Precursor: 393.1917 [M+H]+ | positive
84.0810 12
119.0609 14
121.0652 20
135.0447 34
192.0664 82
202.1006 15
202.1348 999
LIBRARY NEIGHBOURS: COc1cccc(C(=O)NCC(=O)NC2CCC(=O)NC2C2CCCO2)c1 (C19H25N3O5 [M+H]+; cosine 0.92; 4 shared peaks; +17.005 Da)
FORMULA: C22H24N4O3
FRAGMENTS: 202.1348 C12H16N3+, 192.0664 C10H10NO3+, 135.0447 C8H7O2+
RDBE: 13
SMILES: COc1cccc(C(=O)NCC(=O)N2CCC(c3c[nH]c4ncccc34)CC2)c1
INSTRUMENT: Orbitrap ID-X
COLLISION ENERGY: 20% (normalized)
